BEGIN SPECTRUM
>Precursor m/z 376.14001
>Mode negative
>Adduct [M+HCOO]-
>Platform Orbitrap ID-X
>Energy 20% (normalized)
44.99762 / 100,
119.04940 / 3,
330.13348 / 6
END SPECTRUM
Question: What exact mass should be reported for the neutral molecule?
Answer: 331.1420
Question: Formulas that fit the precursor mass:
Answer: C18H21NO5 (-0.5 ppm), C13H24F3NO3S (-3.3 ppm), C12H27Cl2N3O3 (-3.4 ppm); 23 CHNOPSFCl formulas within 5 ppm
Question: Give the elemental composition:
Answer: C18H21NO5
Question: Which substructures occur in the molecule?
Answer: ketone, alcohol, carbamate, benzene ring, piperidine
Question: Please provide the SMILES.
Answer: CCOC(=O)N1CC2CC3(C(=O)c4ccccc4)CC(C1)C2(O)O3
